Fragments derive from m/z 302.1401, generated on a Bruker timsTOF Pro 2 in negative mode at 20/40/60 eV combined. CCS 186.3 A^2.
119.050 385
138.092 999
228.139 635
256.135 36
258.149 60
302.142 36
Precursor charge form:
[M-H]-
Formula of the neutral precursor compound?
C17H21NO4
What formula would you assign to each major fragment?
228.139 C15H18NO-, 138.092 C8H12NO-, 119.050 C8H7O-
Substructures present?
carboxylic acid, amide, methoxy, benzene ring
Assigned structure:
O(C)c1ccc(CNC(=O)C2C3CCCCC32)cc1C(=O)O
